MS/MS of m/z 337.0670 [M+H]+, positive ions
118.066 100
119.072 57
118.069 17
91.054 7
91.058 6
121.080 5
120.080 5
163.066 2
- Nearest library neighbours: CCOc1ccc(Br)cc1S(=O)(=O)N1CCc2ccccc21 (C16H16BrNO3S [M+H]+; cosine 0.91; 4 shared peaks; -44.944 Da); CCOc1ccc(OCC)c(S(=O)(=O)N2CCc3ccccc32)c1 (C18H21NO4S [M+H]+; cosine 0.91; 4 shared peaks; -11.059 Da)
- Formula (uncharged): C15H16N2O3S2
- What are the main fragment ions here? 120.080 C8H10N+, 118.066 C8H8N+, 91.054 C7H7+
- Any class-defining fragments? 91.054 = benzyl/tropylium
- Compound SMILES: CC(=O)NCc1ccc(S(=O)(=O)N2CCc3ccccc32)s1
- Record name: N-{[5-(2,3-dihydro-1H-indole-1-sulfonyl)thiophen-2-yl]methyl}acetamide
- Instrument: Bruker timsTOF Pro 2
- Collision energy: 60 eV
- CCS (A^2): 165.4
